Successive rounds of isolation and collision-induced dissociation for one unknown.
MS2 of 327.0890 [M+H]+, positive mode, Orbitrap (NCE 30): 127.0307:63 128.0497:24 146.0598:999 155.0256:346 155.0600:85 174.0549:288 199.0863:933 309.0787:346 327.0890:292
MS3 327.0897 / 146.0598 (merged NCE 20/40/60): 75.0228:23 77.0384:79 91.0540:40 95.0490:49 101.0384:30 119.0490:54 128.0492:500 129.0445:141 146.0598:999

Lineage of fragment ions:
C18H16ClN2O2+, minus C9H8ClNO gives C9H8NO+
Formula: C18H15ClN2O2
Annotated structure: n1c(C(=O)NCCOc2ccc(Cl)cc2)ccc2ccccc12
